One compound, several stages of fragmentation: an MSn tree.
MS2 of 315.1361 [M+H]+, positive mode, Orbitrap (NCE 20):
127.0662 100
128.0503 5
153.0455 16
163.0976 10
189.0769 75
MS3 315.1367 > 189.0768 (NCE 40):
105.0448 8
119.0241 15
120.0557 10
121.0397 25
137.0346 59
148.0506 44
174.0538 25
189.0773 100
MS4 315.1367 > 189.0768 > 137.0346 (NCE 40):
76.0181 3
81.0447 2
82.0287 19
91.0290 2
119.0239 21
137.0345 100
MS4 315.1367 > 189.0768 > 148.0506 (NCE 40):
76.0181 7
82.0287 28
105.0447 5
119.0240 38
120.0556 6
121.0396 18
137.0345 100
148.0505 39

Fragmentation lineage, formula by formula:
C15H16FN6O+ -(C6H7FN2)-> C9H9N4O+ -(C2H3N)-> C7H6N3O+
What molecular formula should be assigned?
C15H15FN6O
Proposed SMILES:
Cc1nn(C)c2ncc(NC(=O)NCc3ncccc3F)cc12
